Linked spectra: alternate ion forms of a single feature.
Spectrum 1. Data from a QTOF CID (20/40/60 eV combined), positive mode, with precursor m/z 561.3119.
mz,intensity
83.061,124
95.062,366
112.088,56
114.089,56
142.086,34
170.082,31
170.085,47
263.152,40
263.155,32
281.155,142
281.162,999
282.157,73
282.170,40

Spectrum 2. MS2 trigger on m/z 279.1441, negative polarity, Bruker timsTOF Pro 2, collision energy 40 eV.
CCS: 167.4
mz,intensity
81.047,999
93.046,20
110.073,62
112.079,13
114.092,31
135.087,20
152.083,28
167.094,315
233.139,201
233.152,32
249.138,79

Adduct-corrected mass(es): 280.1523 from 561.3119 as [2M+H]+; 280.1514 from 279.1441 as [M-H]-.
- Chemical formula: C13H20N4O3
- Fragment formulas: from the [2M+H]+ precursor, 281.162 C13H21N4O3+; 114.089 C6H12NO+; 112.088 C5H10N3+; 95.062 C5H7N2+; 83.061 C4H7N2+
- Enter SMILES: Cn1cncc1CNC(=O)CN1CCCCC(O)C1=O
